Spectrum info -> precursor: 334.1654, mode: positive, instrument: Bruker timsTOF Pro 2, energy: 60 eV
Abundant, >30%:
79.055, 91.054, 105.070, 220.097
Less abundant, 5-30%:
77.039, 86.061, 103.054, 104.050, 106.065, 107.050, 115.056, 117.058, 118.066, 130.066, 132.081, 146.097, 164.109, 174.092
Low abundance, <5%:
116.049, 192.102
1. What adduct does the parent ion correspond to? [M+H]+
2. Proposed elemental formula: C18H23NO5
3. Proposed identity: 4-[2-(cyclopentyloxy)-2-phenylacetyl]morpholine-2-carboxylic acid
4. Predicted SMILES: O=C(O)C1CN(C(=O)C(OC2CCCC2)c2ccccc2)CCO1
